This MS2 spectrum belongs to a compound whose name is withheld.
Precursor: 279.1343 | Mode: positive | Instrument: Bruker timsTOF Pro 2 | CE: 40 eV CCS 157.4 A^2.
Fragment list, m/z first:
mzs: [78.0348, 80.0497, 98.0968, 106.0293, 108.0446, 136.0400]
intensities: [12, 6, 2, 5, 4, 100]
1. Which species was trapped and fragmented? [M+H]+
2. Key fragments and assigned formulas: 136.0400 C7H6NO2+; 108.0446 C6H6NO+; 106.0293 C6H4NO+; 80.0497 C5H6N+; 78.0348 C5H4N+
3. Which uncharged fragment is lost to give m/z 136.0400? C7H13NO2
4. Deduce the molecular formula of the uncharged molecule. C14H18N2O4
5. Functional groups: carboxylic acid; amide; methoxy; pyridine
6. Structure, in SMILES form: COc1ncccc1C(=O)NC1(C(=O)O)CCCCC1
